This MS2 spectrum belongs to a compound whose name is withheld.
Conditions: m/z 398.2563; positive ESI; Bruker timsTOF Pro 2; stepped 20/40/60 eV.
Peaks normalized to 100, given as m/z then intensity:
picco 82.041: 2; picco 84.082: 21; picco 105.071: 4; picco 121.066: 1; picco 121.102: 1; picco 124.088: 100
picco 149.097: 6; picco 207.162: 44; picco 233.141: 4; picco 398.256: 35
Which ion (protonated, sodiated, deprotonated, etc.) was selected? [M+H]+. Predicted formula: C22H31N5O2. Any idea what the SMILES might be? c12nnc(C3CCCCN3C(=O)NCc3ccc(C)cc3OCC)n1CCCC2.
